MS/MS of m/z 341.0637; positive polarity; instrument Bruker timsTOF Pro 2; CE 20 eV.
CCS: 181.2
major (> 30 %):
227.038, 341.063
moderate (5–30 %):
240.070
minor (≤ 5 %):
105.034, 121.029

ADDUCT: [M+H]+
NEUTRAL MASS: 340.0551
FORMULA: C14H16N2O4S2
DIAGNOSTIC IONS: 105.034 = benzoyl
SMILES: c1cc(S(=O)(=O)CCOC)ccc1C(=O)N(C)c1nccs1
